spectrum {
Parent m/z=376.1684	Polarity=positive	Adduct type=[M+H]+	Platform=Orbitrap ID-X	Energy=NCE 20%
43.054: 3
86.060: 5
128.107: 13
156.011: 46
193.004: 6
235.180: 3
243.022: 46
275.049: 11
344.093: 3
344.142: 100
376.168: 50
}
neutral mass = 375.1617
formula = C19H25N3O3S
groups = amide, methoxy, benzene ring, thiazole
smiles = CCCN(CCC)C(=O)c1ccc(NC(=O)c2scnc2COC)cc1
